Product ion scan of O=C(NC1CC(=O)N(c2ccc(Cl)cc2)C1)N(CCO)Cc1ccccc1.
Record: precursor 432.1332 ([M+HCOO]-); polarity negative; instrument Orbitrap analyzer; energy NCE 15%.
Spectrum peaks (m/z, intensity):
strong (>30%): 192.0212 386.1269 [C20H21ClN3O3-]
medium (5-30%): 193.0972
